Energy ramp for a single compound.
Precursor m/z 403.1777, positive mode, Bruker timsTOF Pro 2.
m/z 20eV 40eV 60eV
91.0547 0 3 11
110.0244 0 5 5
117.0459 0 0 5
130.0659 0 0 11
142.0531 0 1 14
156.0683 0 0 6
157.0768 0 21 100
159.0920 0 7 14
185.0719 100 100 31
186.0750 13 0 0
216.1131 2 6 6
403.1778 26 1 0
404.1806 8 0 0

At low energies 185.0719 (C11H9N2O+) dominates the spectrum; 157.0768 (C10H9N2+) does so at high energies.
How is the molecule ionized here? [M+H]+. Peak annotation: 185.0719 C11H9N2O+, 159.0920 C10H11N2+, 157.0768 C10H9N2+, 142.0531 C9H6N2+, 130.0659 C9H8N+, 91.0547 C7H7+. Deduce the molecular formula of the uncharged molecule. C23H22N4O3. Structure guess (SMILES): Cc1nc2ccc(C(=O)N(C)C3CC(=O)N(Cc4ccccc4)C3=O)cc2nc1C.
